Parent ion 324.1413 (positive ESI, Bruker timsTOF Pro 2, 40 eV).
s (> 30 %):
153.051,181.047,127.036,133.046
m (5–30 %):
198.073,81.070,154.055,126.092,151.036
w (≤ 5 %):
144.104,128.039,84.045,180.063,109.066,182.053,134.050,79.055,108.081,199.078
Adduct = [M+H]+
Neutral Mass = 323.1333
Precursor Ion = C17H20F2NO3+
Fragments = 181.047 C10H7F2O+, 153.051 C9H7F2+, 127.036 C7H5F2+
Formula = C17H19F2NO3
Smiles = O=C(O)C1CCC(NC(=O)C2CC2c2c(F)cccc2F)CC1
